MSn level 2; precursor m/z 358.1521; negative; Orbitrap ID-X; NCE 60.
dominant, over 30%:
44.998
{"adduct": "[M+HCOO]-", "neutral_mass": "313.1539", "precursor_ion": "C17H20N5O4-", "formula": "C16H19N5O2", "rdbe": "10", "groups": "amide; lactam; benzene ring", "smiles": "Cn1cc(C(=O)NCC2CC(=O)N(Cc3ccccc3)C2)nn1"}
